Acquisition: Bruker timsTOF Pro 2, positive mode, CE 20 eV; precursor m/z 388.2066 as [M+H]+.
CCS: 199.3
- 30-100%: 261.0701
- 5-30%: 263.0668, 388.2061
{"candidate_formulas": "C21H29N3O2S (+3.3 ppm), C17H33Cl2F2N3 (-6.8 ppm), C13H28ClF2N7O2 (+8.3 ppm); 68 CHNOPSFCl formulas within 10 ppm", "formula": "C21H29N3O2S", "rdbe": "9", "smiles": "C1(C)C(C)CCCC1NC(=O)C(C)Sc1nc2ccccc2c(=O)n1CC", "name": "N-(2,3-dimethylcyclohexyl)-2-[(3-ethyl-4-oxo-3,4-dihydroquinazolin-2-yl)sulfanyl]propanamide"}
